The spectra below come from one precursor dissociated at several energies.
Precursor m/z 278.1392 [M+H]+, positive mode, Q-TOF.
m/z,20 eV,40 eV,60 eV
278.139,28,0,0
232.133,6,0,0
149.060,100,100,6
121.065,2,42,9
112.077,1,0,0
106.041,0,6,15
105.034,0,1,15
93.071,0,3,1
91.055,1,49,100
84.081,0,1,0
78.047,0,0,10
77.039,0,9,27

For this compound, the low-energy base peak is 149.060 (C9H9O2+) and the high-energy base peak is 91.055 (C7H7+).
Anyone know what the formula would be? C15H19NO4
Annotation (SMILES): COc1cc(C(=O)N2CCC(C)(C(=O)O)C2)ccc1C
